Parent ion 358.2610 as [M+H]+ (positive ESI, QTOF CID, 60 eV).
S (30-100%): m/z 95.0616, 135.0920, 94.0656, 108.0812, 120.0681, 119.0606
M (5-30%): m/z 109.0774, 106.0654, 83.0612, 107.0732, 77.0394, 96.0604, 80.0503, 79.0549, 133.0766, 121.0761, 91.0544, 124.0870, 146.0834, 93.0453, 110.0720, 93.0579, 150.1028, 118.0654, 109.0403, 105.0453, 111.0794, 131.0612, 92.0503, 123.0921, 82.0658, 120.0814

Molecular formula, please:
C20H31N5O
Can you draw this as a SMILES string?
Cn1cc(C2OCCCC2CNc2cn(C)nc2C2CCCCC2)cn1
